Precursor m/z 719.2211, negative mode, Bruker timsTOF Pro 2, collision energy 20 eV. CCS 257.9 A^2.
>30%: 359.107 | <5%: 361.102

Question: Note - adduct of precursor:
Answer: [2M-H]-
Question: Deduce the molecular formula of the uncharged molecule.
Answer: C18H20N2O4S
